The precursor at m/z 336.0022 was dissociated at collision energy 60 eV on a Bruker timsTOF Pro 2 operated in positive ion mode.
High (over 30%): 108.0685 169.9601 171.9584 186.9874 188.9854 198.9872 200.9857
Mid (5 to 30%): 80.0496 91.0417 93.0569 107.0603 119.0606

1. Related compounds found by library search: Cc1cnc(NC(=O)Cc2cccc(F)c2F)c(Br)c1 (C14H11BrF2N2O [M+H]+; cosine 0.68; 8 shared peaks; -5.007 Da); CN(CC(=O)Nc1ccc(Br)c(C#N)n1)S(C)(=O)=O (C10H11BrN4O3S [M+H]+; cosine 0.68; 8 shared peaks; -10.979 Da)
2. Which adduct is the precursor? [M+H]+
3. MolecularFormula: C10H14BrN3O3S
4. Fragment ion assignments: 198.9872 C7H8BrN2+; 186.9874 C6H8BrN2+; 169.9601 C6H5BrN+; 108.0685 C6H8N2+; 91.0417 C6H5N+
5. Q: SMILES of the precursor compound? Cc1ccnc(NC(=O)CN(C)S(C)(=O)=O)c1Br
6. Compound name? N-(3-bromo-4-methylpyridin-2-yl)-2-(N-methylmethanesulfonamido)acetamide
